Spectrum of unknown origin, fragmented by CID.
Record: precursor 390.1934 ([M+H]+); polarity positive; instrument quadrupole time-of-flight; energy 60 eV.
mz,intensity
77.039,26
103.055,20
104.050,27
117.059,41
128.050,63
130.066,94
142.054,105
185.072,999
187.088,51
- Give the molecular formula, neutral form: C22H23N5O2
- Structure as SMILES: Cc1cn(-c2ccccc2)nc1C(=O)Nc1ccc2c(c1)CN(CC(N)=O)CC2
